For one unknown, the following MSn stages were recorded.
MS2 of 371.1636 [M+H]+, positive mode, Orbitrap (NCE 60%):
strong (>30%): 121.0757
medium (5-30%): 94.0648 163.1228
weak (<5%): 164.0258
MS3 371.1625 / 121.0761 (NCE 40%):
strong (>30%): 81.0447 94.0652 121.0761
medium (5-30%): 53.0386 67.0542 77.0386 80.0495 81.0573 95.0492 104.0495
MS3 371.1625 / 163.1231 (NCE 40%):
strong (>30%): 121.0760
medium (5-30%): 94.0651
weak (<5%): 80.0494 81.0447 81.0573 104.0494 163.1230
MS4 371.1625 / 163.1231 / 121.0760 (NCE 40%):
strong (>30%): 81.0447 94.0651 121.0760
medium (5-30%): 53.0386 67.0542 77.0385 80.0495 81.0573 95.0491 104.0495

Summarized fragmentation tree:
C20H24ClN4O+, minus C13H15ClN2O gives C7H9N2+
C20H24ClN4O+, minus C10H9ClN2O gives C10H15N2+, minus C3H6 gives C7H9N2+
{"formula": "C20H23ClN4O", "smiles": "CC(C)n1cc2c(n1)C(NC(=O)Cc1c[nH]c3cccc(Cl)c13)CCC2"}
